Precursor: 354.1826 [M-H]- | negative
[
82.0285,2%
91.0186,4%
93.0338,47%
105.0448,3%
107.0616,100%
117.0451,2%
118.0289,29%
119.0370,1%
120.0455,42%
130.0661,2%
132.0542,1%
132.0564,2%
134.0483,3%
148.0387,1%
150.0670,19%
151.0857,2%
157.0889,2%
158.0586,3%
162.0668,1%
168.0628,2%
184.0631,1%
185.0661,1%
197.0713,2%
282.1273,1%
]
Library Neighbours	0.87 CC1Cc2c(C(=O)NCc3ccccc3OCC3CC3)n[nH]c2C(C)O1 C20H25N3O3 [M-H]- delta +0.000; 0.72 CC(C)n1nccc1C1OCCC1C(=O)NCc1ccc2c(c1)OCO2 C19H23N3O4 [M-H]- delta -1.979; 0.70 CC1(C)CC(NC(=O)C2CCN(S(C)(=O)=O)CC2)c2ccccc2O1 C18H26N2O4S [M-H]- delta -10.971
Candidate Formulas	C20H25N3O3 (+0.8 ppm), C10H23F6N7 (-5.7 ppm), C17H29N3O3S (-8.7 ppm), C8H22F5N9O (+8.8 ppm); 43 CHNOPSFCl formulas within 10 ppm
Formula	C20H25N3O3
Groups	amide, benzene ring, pyrazole
Smiles	CC1Cc2c(C(=O)NCc3ccccc3OC3CCC3)n[nH]c2C(C)O1
Instrument	Bruker timsTOF Pro 2
Collision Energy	60 eV
Ccs	189.7
